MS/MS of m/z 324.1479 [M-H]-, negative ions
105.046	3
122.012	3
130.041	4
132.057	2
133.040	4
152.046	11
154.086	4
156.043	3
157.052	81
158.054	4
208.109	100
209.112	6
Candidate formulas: C9H21ClFN9O (+3.1 ppm), C17H19N5O2 (+4.0 ppm), C22H19N3 (-8.4 ppm); 29 CHNOPSFCl formulas within 10 ppm. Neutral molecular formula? C17H19N5O2. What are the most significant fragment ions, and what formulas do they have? 208.109 C10H14N3O2-; 157.052 C8H5N4-; 152.046 C6H6N3O2-. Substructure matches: lactam; pyridine. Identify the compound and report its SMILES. CC(C)(C)N1CC(c2nc(-c3nccc4[nH]ccc34)no2)CC1=O. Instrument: Bruker timsTOF Pro 2. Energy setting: 40 eV. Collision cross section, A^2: 187.9.
